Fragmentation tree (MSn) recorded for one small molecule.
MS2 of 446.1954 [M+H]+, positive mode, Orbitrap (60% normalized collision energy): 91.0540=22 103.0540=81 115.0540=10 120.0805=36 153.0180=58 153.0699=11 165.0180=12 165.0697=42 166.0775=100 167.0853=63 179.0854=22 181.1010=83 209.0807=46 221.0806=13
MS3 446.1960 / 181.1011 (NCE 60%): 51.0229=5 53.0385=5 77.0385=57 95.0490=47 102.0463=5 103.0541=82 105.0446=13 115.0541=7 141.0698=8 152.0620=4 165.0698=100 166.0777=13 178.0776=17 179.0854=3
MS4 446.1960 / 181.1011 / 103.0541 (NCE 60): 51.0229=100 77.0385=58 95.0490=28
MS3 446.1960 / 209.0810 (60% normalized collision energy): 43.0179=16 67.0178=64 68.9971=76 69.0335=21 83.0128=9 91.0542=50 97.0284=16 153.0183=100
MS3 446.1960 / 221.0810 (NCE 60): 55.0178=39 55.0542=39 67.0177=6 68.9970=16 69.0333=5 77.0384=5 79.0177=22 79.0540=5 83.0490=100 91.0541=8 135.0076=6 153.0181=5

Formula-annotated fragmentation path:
C27H28NO5+, minus C13H15NO5 gives C14H13+, minus C6H6 gives C8H7+
C27H28NO5+, minus C16H15NO gives C11H13O4+
C27H28NO5+, minus C15H15NO gives C12H13O4+
FORMULA: C27H27NO5
SMILES: CC1(C)CC(=O)c2c(O)cc(OCC(=O)NCC(c3ccccc3)c3ccccc3)cc2O1
